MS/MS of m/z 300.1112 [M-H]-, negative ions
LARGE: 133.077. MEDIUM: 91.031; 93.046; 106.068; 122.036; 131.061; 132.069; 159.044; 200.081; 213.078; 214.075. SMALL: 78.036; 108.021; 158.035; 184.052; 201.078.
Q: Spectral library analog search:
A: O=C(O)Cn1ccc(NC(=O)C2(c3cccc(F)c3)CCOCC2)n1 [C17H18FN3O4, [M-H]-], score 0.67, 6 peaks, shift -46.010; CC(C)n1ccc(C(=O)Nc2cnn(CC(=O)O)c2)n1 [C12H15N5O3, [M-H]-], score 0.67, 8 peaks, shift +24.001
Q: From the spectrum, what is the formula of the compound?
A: C14H15N5O3
Q: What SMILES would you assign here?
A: O=C(O)Cn1cc(NC(=O)c2ccc(NC3CC3)nc2)cn1
Q: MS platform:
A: Bruker timsTOF Pro 2
Q: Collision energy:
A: 40 eV
Q: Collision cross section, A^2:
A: 168.7
